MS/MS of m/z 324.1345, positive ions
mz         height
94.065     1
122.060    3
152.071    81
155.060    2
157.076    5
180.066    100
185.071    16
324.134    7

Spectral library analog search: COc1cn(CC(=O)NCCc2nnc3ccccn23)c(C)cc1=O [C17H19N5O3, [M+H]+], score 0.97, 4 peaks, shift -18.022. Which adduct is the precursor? [M+H]+. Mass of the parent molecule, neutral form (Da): 323.1270. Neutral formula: C18H17N3O3. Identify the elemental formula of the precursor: C18H18N3O3+. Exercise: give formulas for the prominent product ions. 185.071 C11H9N2O+, 180.066 C9H10NO3+, 152.071 C8H10NO2+. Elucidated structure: Cc1cc(=O)c(OCC(=O)Nc2cccc3cccnc23)cn1C. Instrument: Orbitrap ID-X. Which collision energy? NCE 15/20/60 merged.
